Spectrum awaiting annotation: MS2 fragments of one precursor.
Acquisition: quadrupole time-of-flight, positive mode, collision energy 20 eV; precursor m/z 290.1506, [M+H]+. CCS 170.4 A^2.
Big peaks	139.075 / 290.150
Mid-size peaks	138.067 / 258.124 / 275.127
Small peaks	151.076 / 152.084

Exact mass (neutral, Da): 289.1426. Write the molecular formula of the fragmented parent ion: C15H20N3O3+. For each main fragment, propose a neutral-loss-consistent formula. 275.127 C14H17N3O3+; 258.124 C14H16N3O2+; 139.075 C8H11O2+; 138.067 C6H8N3O+. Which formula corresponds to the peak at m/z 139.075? C8H11O2+. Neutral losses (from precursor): CH3 (a methyl radical) to 275.127, CH4O (methanol) to 258.124. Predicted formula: C15H19N3O3. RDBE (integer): 8. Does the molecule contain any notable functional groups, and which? methoxy; benzene ring. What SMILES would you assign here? COc1cc(C)c(OCc2nnc3n2CCOC3)c(C)c1. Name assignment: 3-[(4-methoxy-2,6-dimethylphenoxy)methyl]-5H,6H,8H-[1,2,4]triazolo[3,4-c][1,4]oxazine.
